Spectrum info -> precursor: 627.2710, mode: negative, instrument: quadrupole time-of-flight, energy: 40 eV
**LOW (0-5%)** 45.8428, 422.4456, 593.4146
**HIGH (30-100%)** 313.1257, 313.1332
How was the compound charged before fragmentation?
[2M-H]-
Empirical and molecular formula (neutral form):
C16H18N4O3
